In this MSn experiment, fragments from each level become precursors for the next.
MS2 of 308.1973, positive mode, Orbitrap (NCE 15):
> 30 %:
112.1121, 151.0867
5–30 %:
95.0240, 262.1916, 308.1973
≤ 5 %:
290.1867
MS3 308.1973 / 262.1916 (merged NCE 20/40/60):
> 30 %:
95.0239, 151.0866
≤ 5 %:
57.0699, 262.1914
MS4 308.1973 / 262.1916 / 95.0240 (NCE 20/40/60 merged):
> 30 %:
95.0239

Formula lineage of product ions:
C16H26N3O3+, minus CH2O2 gives C15H24N3O+, minus C11H21N gives C4H3N2O+
- What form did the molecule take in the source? [M+H]+
- Suggest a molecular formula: C16H25N3O3
- Output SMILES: CC(C)(C)n1cc(C(=O)NC2(C(=O)O)CCCCCC2)cn1
